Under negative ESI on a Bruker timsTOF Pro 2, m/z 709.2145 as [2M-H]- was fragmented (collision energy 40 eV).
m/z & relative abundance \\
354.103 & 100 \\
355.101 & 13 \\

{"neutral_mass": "355.1103", "formula": "C17H17N5O2S", "fragments": "354.103 C17H16N5O2S-"}
